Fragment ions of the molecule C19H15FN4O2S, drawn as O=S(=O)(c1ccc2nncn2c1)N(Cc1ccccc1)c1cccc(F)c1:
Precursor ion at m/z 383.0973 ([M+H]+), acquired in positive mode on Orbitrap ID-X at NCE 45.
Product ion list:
[91.054[24] C7H7+,119.048[100] C6H5N3+,120.056[6] C6H6N3+,136.051[7],151.038[12],184.018[5] C6H6N3O2S+,200.087[26] C13H11FN+,201.095[51] C13H12FN+,227.073[47],228.081[22],291.035[7] C12H8FN4O2S+,292.043[51]]
